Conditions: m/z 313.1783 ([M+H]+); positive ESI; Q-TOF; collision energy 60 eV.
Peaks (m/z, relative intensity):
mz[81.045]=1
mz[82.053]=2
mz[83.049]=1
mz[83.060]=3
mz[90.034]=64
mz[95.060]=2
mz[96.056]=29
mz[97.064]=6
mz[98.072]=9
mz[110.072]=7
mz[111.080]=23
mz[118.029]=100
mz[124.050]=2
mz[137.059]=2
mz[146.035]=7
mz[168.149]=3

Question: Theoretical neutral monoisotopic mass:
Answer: 312.1699
Question: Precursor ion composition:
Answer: C16H21N6O+
Question: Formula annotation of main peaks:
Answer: 146.035 C7H4N3O+, 110.072 C5H8N3+, 98.072 C4H8N3+, 96.056 C4H6N3+
Question: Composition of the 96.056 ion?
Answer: C4H6N3+
Question: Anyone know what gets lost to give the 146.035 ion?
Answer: C9H17N3
Question: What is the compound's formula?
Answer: C16H20N6O
Question: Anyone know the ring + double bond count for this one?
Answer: 10
Question: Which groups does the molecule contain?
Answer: amide, benzene ring, pyrazole
Question: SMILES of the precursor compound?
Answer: Cn1nc(CC(C)(C)C)cc1NC(=O)c1ccc2[nH]nnc2c1
